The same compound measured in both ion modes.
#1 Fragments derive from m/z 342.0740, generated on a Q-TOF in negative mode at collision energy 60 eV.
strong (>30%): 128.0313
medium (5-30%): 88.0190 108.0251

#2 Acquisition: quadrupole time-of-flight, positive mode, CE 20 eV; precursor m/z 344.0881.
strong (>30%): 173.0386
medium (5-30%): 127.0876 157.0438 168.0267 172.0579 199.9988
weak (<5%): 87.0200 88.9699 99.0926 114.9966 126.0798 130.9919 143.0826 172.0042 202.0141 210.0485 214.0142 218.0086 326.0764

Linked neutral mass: 343.0813 from 342.0740 as [M-H]-, 343.0808 from 344.0881 as [M+H]+
1. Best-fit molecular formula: C14H15F2N3O3S
2. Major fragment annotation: from the [M-H]- precursor, 128.0313 C6H4F2N-; 108.0251 C6H3FN-; 88.0190 C6H2N-
3. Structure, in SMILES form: CC(C)c1noc(CS(=O)CC(=O)Nc2ccc(F)c(F)c2)n1
